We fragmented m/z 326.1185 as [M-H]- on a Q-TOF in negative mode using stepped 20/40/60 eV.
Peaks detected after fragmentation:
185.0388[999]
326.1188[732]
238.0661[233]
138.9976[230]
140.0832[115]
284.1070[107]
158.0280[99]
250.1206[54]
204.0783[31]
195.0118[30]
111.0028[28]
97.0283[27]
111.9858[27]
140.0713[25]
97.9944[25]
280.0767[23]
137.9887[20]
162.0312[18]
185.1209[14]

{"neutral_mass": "327.1253", "precursor_ion": "C14H20N3O4S-", "neutral_losses": "C2H2O (ketene) to 284.1070, C4H8O2 (C4H8O2) to 238.0661", "formula": "C14H21N3O4S", "rdbe": "6", "groups": "ester, amide, thiazole", "smiles": "CCOC(=O)Cc1csc(NC(=O)C(NC(C)=O)C(C)C)n1"}
